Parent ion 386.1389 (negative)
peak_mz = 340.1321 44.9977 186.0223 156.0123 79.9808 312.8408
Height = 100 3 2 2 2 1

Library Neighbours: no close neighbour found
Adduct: [M+HCOO]-
Neutral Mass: 341.1409
Candidate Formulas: C15H23N3O4S (-0.7 ppm), C18H19F4NO (+1.2 ppm), C13H17F2N7O2 (-1.4 ppm), C16H16FN7O (+1.9 ppm), C15H26ClF2NOS (+4.5 ppm); 27 CHNOPSFCl formulas within 5 ppm
Formula: C15H23N3O4S
Fragments: 340.1321 C15H22N3O4S-
Neutral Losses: CH2O2 (formic acid from the adduct) to 340.1321
Smiles: CCN1CCCC1CNC(=O)c1cc(S(N)(=O)=O)ccc1OC
Name: Levosulpiride
Instrument: Orbitrap ID-X
Collision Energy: 20% (normalized)
